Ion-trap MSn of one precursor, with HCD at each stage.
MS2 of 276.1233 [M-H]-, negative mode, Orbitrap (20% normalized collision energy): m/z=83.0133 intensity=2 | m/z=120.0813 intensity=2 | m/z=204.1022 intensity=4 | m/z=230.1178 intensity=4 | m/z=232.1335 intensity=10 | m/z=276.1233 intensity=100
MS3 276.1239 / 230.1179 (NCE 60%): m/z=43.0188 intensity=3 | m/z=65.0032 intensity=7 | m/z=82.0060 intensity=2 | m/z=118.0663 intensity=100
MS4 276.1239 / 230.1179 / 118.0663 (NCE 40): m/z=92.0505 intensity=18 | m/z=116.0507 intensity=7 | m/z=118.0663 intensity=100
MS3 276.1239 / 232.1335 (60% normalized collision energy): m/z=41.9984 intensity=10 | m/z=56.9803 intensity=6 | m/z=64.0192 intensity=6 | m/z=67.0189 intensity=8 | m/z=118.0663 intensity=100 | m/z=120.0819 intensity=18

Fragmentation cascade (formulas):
C15H18NO4-, minus CH2O2 gives C14H16NO2-, minus C6H8O2 gives C8H8N-
C15H18NO4-, minus CO2 gives C14H18NO2-
1. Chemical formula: C15H19NO4
2. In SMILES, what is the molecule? CCOC1CC1C(=O)Nc1ccc(CCC(=O)O)cc1
